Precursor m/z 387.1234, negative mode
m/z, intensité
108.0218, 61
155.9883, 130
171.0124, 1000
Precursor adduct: [M+HCOO]-. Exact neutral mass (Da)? 342.1249. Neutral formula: C15H22N2O5S. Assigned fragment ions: 171.0124 C7H7O3S-, 155.9883 C6H4O3S-. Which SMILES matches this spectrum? O=S(C)(=O)c1ccc(OCCNC(=O)N2CCCC(O)C2)cc1. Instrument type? Bruker timsTOF Pro 2. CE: 40 eV. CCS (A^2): 183.0.
